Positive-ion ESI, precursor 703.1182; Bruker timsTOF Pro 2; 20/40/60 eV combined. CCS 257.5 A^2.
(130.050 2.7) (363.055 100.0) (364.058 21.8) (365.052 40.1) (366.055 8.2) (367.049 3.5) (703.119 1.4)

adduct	[2M+Na]+
formula	C15H17ClN2O3S
smiles	CCOc1cc(C)c(Cl)cc1S(=O)(=O)Nc1ncccc1C
name	5-chloro-2-ethoxy-4-methyl-N-(3-methylpyridin-2-yl)benzene-1-sulfonamide
